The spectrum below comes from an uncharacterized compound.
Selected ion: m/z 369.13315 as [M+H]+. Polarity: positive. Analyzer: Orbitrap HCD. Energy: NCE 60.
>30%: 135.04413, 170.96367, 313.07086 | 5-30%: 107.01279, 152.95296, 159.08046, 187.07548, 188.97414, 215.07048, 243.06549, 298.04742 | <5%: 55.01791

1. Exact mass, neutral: 368.1260
2. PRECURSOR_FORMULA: C21H21O6+
3. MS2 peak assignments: 313.07086 C17H13O6+; 298.04742 C16H10O6+; 243.06549 C14H11O4+; 215.07048 C13H11O3+; 55.01791 C3H3O+
4. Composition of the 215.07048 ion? C13H11O3+
5. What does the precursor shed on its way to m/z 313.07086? C4H8
6. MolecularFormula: C21H20O6
7. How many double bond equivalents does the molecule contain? 12
8. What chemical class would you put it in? Flavones
9. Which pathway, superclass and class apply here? Shikimates and Phenylpropanoids > Flavonoids > Flavonols
10. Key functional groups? phenol, methoxy, benzene ring
11. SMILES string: COc1ccc(-c2oc3c4c(cc(O)c3c(=O)c2O)OC(C)(C)CC4)cc1
12. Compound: Anhydroicaritin
